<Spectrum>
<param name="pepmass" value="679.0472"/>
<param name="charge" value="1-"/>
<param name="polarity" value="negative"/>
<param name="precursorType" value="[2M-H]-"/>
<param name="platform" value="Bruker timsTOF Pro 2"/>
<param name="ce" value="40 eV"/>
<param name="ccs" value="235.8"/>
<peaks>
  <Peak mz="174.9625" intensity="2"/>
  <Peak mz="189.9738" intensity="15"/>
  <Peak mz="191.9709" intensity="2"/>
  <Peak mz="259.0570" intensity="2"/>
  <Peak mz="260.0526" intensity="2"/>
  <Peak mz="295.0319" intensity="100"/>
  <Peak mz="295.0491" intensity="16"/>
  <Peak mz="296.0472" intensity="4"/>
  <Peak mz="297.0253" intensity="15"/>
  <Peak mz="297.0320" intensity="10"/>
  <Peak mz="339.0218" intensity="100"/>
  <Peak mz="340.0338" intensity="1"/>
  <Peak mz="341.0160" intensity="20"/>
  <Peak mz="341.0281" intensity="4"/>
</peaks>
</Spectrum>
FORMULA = C14H13ClN2O4S
FRAGMENTS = 189.9738 C6H5ClNO2S-
RDBE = 9
GROUPS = carboxylic acid, sulfonamide, benzene ring, pyridine, aryl chloride
SMILES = CC(NS(=O)(=O)c1cc(C(=O)O)ccc1Cl)c1ccccn1
NAME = 4-chloro-3-{[1-(pyridin-2-yl)ethyl]sulfamoyl}benzoic acid
